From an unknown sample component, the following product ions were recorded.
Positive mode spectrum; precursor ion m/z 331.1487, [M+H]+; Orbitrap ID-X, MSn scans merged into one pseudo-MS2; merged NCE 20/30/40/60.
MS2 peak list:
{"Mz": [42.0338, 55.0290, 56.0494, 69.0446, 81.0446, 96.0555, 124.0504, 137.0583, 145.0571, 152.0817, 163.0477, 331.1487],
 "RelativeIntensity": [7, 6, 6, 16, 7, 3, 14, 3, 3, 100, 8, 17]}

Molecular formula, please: C13H17F3N6O. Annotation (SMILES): CCc1nn(C)cc1NC(=O)NCc1cc(C(F)(F)F)nn1C.
